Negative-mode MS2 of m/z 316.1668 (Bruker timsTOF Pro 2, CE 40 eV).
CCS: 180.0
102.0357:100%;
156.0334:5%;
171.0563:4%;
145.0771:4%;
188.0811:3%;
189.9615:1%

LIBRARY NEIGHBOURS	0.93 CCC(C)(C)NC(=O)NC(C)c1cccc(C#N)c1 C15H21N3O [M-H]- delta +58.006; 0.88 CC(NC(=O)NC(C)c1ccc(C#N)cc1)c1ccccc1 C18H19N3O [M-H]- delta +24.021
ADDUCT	[M+HCOO]-
FORMULA	C16H21N3O
PRECURSOR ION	C17H22N3O3-
SMILES	C=CCC(CC)NC(=O)NC(C)c1cccc(C#N)c1
